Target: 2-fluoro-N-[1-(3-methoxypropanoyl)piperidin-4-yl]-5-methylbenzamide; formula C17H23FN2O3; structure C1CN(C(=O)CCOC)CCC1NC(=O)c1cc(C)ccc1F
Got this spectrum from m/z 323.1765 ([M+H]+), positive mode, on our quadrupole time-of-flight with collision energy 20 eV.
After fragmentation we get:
84.081 14 C5H10N+
137.040 16 C8H6FO+
138.092 3
170.118 9 C9H16NO2+
237.140 90 C13H18FN2O+
291.151 32 C16H20FN2O2+
323.177 100 C17H24FN2O3+
